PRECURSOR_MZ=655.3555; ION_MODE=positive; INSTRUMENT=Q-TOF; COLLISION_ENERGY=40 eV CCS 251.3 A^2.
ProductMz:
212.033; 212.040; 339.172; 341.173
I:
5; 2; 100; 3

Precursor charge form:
[2M+Na]+
Neutral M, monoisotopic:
316.1821
Proposed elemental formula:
C15H28N2O3S
Propose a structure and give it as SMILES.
CC(C)N(CC1CCC1)C(=O)NCC1CCS(=O)(=O)CC1
